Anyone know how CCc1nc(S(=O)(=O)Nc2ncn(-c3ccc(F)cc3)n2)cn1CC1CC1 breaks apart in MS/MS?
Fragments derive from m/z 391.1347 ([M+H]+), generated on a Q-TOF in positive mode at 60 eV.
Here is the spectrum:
94.0658  16%,
95.0297  24% = C6H4F+,
95.0609  17% = C5H7N2+,
97.0766  28% = C5H9N2+,
109.0326  42%,
133.0767  28%,
179.0737  100% = C8H8FN4+,
191.0734  25%
Ion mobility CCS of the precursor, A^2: 196.0
